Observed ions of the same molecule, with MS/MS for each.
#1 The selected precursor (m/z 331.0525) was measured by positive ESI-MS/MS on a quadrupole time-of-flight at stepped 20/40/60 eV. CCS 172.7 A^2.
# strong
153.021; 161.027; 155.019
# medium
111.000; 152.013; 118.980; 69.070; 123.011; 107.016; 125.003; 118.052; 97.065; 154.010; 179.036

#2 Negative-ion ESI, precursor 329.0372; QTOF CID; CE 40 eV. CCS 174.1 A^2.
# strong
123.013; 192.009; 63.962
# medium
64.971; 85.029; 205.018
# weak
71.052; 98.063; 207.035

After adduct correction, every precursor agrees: 330.0452 from 331.0525 as [M+H]+, 330.0445 from 329.0372 as [M-H]-.
Write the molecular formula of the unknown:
C13H15ClN2O4S
Fragment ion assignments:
from the [M+H]+ precursor, 153.021 C7H6ClN2+, 152.013 C10H2NO+, 123.011 C3H7O3S+, 111.000 C6H4Cl+, 107.016 C3H7O2S+
Canonical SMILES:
CC(c1nc(-c2ccc(Cl)cc2)no1)S(=O)(=O)CCCO
